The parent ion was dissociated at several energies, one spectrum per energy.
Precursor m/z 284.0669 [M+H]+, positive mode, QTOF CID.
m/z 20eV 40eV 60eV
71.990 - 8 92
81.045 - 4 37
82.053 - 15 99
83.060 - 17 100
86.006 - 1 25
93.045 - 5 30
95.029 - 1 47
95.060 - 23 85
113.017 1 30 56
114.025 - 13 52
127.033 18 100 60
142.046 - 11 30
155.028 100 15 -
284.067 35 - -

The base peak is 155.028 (C6H7N2OS+) when the collision energy is low and 83.060 (C4H7N2+) when it is high.
Write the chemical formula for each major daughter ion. 155.028 C6H7N2OS+; 142.046 C7H6F2N+; 127.033 C5H7N2S+; 114.025 C4H6N2S+; 113.017 C4H5N2S+; 95.029 C6H4F+; 83.060 C4H7N2+; 82.053 C4H6N2+
So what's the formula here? C12H11F2N3OS
SMILES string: Cn1ccnc1SCC(=O)Nc1c(F)cccc1F
Which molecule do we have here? N-(2,6-difluorophenyl)-2-[(1-methyl-1H-imidazol-2-yl)sulfanyl]acetamide
